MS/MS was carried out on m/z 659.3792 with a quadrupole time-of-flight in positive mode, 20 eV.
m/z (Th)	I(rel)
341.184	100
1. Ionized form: [2M+Na]+
2. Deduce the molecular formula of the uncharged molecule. C18H26N2O3
3. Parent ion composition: C36H52N4NaO6+
